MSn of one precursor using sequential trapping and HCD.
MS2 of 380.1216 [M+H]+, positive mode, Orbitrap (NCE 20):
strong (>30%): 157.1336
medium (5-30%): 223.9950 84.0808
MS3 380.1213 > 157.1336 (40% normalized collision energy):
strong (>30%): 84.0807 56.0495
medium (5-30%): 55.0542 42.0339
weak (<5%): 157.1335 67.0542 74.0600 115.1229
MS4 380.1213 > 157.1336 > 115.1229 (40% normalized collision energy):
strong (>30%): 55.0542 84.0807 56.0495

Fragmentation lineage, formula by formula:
C16H22N5O2S2+ -(C8H5N3OS2)-> C8H17N2O+ -(C2H2O)-> C6H15N2+
Suggest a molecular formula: C16H21N5O2S2
Structure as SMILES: CC(=O)N(C)C1CCN(C(=O)Nc2nc(-c3sccc3C)ns2)CC1
